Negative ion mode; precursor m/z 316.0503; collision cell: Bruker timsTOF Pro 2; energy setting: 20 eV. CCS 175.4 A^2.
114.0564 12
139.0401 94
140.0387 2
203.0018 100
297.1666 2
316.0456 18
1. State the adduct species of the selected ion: [M-H]-
2. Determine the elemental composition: C12H15NO7S
3. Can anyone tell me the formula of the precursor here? C12H14NO7S-
4. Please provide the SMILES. COC(=O)c1cc(S(=O)(=O)N2CCCC2C(=O)O)oc1C
